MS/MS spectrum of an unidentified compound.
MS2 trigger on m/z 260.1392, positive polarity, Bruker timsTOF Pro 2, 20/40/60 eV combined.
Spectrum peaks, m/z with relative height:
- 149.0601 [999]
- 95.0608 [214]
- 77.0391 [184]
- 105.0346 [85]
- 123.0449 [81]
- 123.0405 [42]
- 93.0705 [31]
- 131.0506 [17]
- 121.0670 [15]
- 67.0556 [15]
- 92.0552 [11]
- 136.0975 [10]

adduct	[M+H]+
diagnostic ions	77.0391 = phenyl
formula	C14H17N3O2
groups	secondary amine, benzene ring, pyrazole
smiles	Cn1cc(CNCc2ccc3c(c2)OCCO3)cn1
name	[(2,3-dihydro-1,4-benzodioxin-6-yl)methyl][(1-methyl-1H-pyrazol-4-yl)methyl]amine
